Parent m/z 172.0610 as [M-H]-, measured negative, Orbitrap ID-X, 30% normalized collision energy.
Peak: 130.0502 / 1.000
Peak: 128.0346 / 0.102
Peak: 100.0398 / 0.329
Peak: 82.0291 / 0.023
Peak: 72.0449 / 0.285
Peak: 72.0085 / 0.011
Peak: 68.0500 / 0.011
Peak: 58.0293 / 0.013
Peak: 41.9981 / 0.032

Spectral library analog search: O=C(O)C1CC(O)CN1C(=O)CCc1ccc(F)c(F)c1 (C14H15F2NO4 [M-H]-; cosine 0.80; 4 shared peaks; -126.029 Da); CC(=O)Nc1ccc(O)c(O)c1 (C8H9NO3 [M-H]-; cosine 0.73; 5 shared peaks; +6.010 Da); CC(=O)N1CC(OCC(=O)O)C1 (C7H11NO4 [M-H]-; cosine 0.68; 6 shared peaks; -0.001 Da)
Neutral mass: 173.0688
Which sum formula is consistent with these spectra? C7H11NO4
Loss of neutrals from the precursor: C2H2O (ketene) to 130.0502
Any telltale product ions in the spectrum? 41.9981 = cyanate
Likely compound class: Carboxylic acids and derivatives / Amino acids, peptides, and analogues
Functional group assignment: carboxylic acid; amide; alcohol; pyrrolidine
Structure, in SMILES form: CC(=O)N1CC(O)CC1C(=O)O
